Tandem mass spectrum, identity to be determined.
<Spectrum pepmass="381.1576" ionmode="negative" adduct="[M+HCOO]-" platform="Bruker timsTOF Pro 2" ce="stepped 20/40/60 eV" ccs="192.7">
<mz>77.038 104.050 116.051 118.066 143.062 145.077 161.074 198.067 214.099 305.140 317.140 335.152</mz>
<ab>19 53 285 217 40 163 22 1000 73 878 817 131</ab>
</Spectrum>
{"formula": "C19H20N4O2", "smiles": "c1ccnn1-c1ccccc1CNC(=O)NC(CO)c1ccccc1"}
